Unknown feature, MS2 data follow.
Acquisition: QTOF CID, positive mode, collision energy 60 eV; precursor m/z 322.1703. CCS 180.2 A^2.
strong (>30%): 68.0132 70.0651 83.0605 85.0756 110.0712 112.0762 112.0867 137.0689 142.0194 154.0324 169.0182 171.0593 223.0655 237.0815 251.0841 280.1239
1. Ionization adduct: [M+H]+
2. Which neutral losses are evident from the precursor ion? C3H6 (propene) to 280.1239
3. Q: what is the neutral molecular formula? C15H23N5OS
4. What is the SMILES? CCCc1cc(=O)n2nc(N3CCN(C(C)C)CC3)sc2n1
5. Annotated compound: 2-[4-(propan-2-yl)piperazin-1-yl]-7-propyl-5H-[1,3,4]thiadiazolo[3,2-a]pyrimidin-5-one
